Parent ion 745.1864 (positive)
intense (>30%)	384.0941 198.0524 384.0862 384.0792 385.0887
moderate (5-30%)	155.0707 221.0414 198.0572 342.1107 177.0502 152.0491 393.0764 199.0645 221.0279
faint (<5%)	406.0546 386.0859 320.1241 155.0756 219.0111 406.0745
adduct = [2M+Na]+
formula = C18H19NO5S
fragments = 198.0572 C9H12NO2S+; 198.0524 C10H9NNaO2+
rdbe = 10
smiles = COc1cccc(CS(=O)(=O)N2CCC(C(=O)O)c3ccccc32)c1
instrument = Bruker timsTOF Pro 2
collision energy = 60 eV
ccs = 257.1
